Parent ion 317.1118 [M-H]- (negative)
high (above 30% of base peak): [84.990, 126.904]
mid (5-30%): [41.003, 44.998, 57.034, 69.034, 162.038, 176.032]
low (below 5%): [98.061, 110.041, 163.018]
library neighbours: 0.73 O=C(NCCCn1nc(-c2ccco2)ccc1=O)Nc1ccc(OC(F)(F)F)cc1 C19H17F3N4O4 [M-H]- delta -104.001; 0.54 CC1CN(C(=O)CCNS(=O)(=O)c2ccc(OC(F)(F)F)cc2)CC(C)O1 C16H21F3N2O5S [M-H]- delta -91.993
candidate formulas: C14H17F3N2O3 (-0.2 ppm), C12H14N8O3 (+0.6 ppm), C9H23FN4O3S2 (-1.5 ppm), C22H19Cl (+4.9 ppm); 29 CHNOPSFCl formulas within 5 ppm
formula: C14H17F3N2O3
smiles: C1CN(C(=O)Nc2ccc(OC(F)(F)F)cc2)CCC1(C)O
instrument: Orbitrap ID-X
collision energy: NCE 60
